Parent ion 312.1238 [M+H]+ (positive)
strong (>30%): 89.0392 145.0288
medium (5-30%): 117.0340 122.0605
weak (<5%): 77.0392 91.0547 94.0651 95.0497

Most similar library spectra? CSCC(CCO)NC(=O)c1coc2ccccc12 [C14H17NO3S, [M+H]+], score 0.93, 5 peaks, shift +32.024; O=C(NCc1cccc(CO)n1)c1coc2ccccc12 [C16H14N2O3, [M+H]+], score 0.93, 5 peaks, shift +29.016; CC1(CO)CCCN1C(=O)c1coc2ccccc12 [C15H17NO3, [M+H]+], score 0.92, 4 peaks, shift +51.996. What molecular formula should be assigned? C18H17NO4. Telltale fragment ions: 77.0392 = phenyl. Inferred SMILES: c1cccc2occ(C(=O)Nc3ccc(OCCO)c(C)c3)c12. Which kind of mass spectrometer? Bruker timsTOF Pro 2. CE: 60 eV. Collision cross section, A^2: 179.2.
